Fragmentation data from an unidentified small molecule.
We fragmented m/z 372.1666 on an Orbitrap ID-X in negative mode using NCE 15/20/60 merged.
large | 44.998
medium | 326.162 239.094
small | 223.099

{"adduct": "[M+HCOO]-", "formula": "C17H21N5O2", "name": "2-[(2-HYDROXYETHYL)[5-METHYL-2-(3-METHYLPHENYL)-[1,2,4]TRIAZOLO[1,5-A]PYRIMIDIN-7-YL]AMINO]ETHAN-1-OL", "smiles": "Cc1cccc(-c2nc3nc(C)cc(N(CCO)CCO)n3n2)c1"}
